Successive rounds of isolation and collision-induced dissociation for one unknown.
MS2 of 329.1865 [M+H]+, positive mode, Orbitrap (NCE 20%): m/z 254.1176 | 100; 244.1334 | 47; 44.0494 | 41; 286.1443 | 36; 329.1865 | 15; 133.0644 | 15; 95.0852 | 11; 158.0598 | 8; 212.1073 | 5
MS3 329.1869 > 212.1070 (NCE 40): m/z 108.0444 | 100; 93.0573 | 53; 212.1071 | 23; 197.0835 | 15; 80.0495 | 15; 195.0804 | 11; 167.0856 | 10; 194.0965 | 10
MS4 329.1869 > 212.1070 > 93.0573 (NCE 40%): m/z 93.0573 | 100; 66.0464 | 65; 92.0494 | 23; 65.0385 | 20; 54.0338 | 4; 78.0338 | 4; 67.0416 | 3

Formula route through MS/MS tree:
C19H25N2O3+ -(C5H11NO2)-> C14H14NO+ -(C8H7O)-> C6H7N+
Question: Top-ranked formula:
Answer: C19H24N2O3
Question: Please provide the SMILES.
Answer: C(C(=O)Nc1ccc(Oc2ccc(CCOC)cc2)cc1)C(C)N
